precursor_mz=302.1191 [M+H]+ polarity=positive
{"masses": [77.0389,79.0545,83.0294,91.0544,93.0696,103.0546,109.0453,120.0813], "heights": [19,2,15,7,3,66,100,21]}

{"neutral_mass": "301.1114", "formula": "C17H16FNO3", "precursor_ion": "C17H17FNO3+", "groups": "carboxylic acid, amide, benzene ring, aryl fluoride", "smiles": "c1cc(CC(=O)NCC(C(=O)O)c2ccccc2)ccc1F", "name": "3-[2-(4-fluorophenyl)acetamido]-2-phenylpropanoic acid", "instrument": "Bruker timsTOF Pro 2", "collision_energy": "60 eV", "ccs": "164.2"}
